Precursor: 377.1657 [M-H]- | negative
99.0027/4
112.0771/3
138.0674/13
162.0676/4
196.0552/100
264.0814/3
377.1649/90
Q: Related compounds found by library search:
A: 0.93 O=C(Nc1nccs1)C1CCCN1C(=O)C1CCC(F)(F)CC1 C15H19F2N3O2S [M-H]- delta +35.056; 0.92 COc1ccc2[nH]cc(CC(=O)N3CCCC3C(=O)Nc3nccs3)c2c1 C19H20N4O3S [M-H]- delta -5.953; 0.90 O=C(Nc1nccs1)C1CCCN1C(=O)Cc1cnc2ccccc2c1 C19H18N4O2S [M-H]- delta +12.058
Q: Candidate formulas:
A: C18H26N4O3S (+1.1 ppm), C17H31ClN2O3S (-3.7 ppm), C14H25F2N6O2P (-3.9 ppm), C17H29Cl2FN4 (-6.2 ppm), C15H27F5N2OS (-9.1 ppm); 81 CHNOPSFCl formulas within 10 ppm
Q: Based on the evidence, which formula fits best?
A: C18H26N4O3S
Q: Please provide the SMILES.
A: CC(CC(=O)N1CCCC1C(=O)Nc1nccs1)NC(=O)C1CCCC1
Q: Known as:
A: 1-[3-(cyclopentylformamido)butanoyl]-N-(1,3-thiazol-2-yl)pyrrolidine-2-carboxamide
Q: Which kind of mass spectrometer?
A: Bruker timsTOF Pro 2
Q: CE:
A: 20/40/60 eV combined
Q: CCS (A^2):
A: 188.2
